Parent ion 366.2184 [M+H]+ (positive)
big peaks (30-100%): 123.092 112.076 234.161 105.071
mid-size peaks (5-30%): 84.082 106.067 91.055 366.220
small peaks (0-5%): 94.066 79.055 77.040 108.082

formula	C22H27N3O2
fragments	234.161 C13H20N3O+; 123.092 C7H11N2+; 112.076 C6H10NO+; 106.067 C7H8N+; 105.071 C8H9+; 94.066 C6H8N+; 91.055 C7H7+; 84.082 C5H10N+
diagnostic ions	91.055 = benzyl/tropylium; 84.082 = tetrahydropyridinium (piperidine type)
smiles	Cc1cncc(CNC(=O)C2CCN(C(=O)CCc3ccccc3)CC2)c1
instrument	Bruker timsTOF Pro 2
collision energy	40 eV
ccs	179.4
